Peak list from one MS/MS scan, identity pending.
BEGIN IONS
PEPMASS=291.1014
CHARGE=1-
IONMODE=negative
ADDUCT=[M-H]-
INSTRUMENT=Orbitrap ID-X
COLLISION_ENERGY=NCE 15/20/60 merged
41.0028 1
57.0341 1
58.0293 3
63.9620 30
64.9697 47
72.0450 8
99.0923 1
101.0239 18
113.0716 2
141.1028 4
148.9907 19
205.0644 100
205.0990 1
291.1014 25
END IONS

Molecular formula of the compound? C11H20N2O5S
Substructures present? carboxylic acid, amide, sulfonamide
Structure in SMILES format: CC(=O)N1CCCN(S(=O)(=O)CCCC(=O)O)CC1
